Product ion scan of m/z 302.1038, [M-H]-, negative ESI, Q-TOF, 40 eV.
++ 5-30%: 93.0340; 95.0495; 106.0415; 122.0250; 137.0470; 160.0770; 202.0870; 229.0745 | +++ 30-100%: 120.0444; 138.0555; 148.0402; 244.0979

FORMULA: C16H17NO5
SMILES: Cc1cc(C(=O)NCc2cccc(OCC(=O)O)c2)c(C)o1
